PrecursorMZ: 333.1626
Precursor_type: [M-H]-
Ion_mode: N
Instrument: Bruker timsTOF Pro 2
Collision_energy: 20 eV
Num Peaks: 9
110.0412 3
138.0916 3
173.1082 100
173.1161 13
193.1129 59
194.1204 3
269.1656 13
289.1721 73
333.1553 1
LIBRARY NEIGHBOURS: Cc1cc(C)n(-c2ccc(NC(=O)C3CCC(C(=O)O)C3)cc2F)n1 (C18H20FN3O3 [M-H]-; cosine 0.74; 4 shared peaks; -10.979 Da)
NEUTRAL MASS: 334.1693
FORMULA: C18H23FN2O3
NEUTRAL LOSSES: CO2 (carbon dioxide) to 289.1721
GROUPS: carboxylic acid; amide; aniline nitrogen; benzene ring; aryl fluoride
SMILES: O=C(O)C1(C(=O)N2CCCN(c3ccccc3F)CC2)CCCC1
NAME: 1-[4-(2-fluorophenyl)-1,4-diazepane-1-carbonyl]cyclopentane-1-carboxylic acid
